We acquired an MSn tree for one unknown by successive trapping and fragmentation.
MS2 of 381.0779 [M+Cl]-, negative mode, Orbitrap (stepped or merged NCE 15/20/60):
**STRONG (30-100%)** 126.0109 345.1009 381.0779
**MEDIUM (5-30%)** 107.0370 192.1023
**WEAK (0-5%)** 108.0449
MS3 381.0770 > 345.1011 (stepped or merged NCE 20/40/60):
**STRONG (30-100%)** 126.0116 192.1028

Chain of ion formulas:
C18H19Cl2N2O3- -(ClH)-> C18H18ClN2O3-
1. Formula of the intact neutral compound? C18H19ClN2O3
2. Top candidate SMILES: O=C(Nc1ccc(Cl)cc1)Nc1cccc(OCC2CCCO2)c1
